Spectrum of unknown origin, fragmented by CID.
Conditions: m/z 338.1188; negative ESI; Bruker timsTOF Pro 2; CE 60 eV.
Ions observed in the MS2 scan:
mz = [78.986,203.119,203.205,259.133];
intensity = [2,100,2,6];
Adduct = [M-H]-
Neutral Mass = 339.1253
Precursor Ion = C15H20N3O4S-
Fragments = 259.133 C14H17N3O2-
Formula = C15H21N3O4S
Rdbe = 7
Groups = amide; sulfone
Smiles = CS(=O)(=O)Cc1noc(NC(=O)C2C3CC4CC(C3)CC2C4)n1
Name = N-[3-(methanesulfonylmethyl)-1,2,4-oxadiazol-5-yl]adamantane-2-carboxamide
